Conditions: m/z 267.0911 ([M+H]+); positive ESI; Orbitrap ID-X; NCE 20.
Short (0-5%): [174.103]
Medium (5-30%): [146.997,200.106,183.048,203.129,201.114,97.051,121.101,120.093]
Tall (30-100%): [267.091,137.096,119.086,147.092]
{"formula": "C11H14N4O2S", "smiles": "Cc1cc(C)c(S(=O)(=O)Nc2ncn[nH]2)c(C)c1"}
